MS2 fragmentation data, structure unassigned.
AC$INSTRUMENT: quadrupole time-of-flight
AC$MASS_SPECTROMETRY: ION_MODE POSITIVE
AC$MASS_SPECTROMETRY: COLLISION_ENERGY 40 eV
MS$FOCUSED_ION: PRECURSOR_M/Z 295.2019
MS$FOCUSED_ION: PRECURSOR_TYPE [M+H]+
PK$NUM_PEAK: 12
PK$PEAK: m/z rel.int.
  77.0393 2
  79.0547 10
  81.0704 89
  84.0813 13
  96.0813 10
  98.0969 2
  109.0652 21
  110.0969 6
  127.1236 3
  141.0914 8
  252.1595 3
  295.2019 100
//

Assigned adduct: [M+H]+. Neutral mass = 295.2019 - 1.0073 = 294.1946 Da.
Filtering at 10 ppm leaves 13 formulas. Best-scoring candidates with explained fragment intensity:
C16H26N2O3 +1.0 ppm, 100%
C9H26N8OS -1.4 ppm, 80%
C14H23FN6 -7.5 ppm, 81%
Fragment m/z 141.0914 (C8H13O2+) is derivable from C16H26N2O3 only; C14H23FN6 lacks the atoms for it.
Chosen: C16H26N2O3. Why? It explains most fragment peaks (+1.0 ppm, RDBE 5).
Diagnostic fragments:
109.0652 C7H9O+, loss of C9H18N2O2
96.0813 C6H10N+, loss of C10H17NO3
84.0813 C5H10N+, loss of C11H17NO3
81.0704 C6H9+, loss of C10H18N2O3
79.0547 C6H7+, loss of C10H20N2O3
The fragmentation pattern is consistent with COC(=O)C1CCC(C(=O)N2CC3CN(C)CC3C2)CC1, formula C16H26N2O3.
